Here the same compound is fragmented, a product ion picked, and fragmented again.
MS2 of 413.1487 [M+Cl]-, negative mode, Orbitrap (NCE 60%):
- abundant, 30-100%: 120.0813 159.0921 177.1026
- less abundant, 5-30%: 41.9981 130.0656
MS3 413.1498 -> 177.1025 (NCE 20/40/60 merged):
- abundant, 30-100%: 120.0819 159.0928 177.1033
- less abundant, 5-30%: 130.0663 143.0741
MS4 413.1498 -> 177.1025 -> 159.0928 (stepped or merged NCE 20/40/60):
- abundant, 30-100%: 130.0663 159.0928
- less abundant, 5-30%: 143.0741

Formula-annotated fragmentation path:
C20H22ClN6O2- -(C10H9ClN4O)-> C10H13N2O- -(H2O)-> C10H11N2-
FORMULA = C20H22N6O2
SMILES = Cc1cccc(C)c1NC(=O)CNC(=O)NCc1ccnc(-n2ccnc2)c1
